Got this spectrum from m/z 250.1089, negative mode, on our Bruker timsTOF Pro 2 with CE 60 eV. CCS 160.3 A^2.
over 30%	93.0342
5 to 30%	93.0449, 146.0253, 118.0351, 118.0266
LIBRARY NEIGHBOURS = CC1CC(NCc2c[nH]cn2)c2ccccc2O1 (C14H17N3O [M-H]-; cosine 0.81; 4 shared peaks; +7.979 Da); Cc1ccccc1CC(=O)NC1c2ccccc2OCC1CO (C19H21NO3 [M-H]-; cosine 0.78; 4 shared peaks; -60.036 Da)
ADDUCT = [M-H]-
CANDIDATE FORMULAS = C13H17NO4 (+1.7 ppm), C11H22FNS2 (-6.3 ppm), C14H18FNS (+7.1 ppm), C11H14FN5O (-8.2 ppm); 9 CHNOPSFCl formulas within 10 ppm
FORMULA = C13H17NO4
PRECURSOR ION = C13H16NO4-
NAME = 2-[(2-methoxyphenyl)formamido]-3-methylbutanoic acid
SMILES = COc1ccccc1C(=O)NC(C(=O)O)C(C)C
